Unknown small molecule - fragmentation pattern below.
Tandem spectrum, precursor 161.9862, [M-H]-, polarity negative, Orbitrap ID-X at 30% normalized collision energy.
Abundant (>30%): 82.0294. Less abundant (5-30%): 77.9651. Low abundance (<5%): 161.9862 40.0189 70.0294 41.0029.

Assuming [M-H]-, subtracting the adduct gives 161.9862 + 1.0073 = 162.9935 Da for the neutral.
Note: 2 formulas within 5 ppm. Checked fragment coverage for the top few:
C7H2ClN3 -1.5 ppm, 0%
C4H5NO4S -2.8 ppm, 100%
Discriminating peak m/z 82.0294: C4H5NO4S explains as C4H4NO-; C7H2ClN3 has no candidate.
C4H5NO4S explains the most fragment signal, so it is taken as the formula (-2.8 ppm, 3 rings plus double bonds).
Top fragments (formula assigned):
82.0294 C4H4NO-, loss of O3S
77.9651 NO2S-, loss of C4H4O2
40.0189 C2H2N-, loss of C2H2O4S
Product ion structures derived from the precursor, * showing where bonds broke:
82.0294 *NC(=O)C=C(*)C
77.9651 *NS(*)(=O)=O
Chemical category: Organic acids and derivatives / Organic sulfuric acids and derivatives
It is Acesulfame, C4H5NO4S; SMILES string CC1=CC(=O)NS(=O)(=O)O1.
